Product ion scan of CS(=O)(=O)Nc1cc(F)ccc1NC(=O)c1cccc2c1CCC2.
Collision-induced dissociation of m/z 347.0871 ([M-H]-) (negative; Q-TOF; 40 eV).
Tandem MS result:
63.962:4 78.985:31 151.031:40 249.083:2 251.099:83 252.083:3 267.094:13 269.109:100 347.088:5
